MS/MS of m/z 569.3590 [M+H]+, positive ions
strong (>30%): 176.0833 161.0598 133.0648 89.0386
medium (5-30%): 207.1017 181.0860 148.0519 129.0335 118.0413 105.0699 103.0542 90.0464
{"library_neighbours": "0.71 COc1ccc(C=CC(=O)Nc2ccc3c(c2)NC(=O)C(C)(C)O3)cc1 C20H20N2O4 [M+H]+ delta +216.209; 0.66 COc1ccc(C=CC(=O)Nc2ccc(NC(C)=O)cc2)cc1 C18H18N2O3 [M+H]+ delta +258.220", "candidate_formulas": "C29H44F4N6O (+0.8 ppm), C33H48N2O6 (+0.9 ppm), C24H47F3N8O2S (+4.0 ppm); 92 CHNOPSFCl formulas within 5 ppm", "formula": "C33H48N2O6", "smiles": "COc1cc(C=CCCCN2CCCN(CCCC=Cc3cc(OC)c(OC)c(OC)c3)CC2)cc(OC)c1OC", "instrument": "Orbitrap ID-X, MSn scans merged into one pseudo-MS2", "collision_energy": "stepped or merged NCE 15/20/40/45/60"}
